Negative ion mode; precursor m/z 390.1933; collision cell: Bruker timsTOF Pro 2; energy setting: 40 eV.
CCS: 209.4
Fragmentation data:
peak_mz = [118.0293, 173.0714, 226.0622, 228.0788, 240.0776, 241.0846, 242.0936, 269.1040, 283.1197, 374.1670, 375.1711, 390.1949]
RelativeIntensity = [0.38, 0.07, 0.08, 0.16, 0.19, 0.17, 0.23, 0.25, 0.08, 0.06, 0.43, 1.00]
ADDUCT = [M-H]-
FORMULA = C22H25N5O2
NAME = 1-[3-(2-methoxyphenyl)-1H-pyrazole-5-carbonyl]-4-[1-(pyridin-3-yl)ethyl]piperazine
SMILES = COc1ccccc1-c1cc(C(=O)N2CCN(C(C)c3cccnc3)CC2)[nH]n1
